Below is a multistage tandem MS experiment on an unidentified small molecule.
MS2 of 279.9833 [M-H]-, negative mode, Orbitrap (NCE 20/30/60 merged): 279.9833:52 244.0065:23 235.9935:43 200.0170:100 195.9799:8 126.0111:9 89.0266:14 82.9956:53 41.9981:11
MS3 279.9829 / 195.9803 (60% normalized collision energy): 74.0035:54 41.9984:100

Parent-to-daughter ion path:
C12H7ClNO3S-, minus C4H4S gives C8H3ClNO3-
Q: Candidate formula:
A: C12H8ClNO3S
Q: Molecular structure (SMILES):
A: O=C(O)c1ccc(Cl)c(NC(=O)c2cccs2)c1
Q: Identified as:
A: 4-chloro-3-(thiophene-2-amido)benzoic acid
